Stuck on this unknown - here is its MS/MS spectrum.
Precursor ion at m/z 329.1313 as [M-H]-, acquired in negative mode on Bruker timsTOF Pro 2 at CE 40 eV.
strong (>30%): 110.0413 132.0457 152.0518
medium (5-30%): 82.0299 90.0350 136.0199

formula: C18H19FN2O3
smiles: C(C)(=O)Nc1ccc(F)c(C(=O)Nc2cccc(C(C)OC)c2)c1
name: 5-acetamido-2-fluoro-N-[3-(1-methoxyethyl)phenyl]benzamide
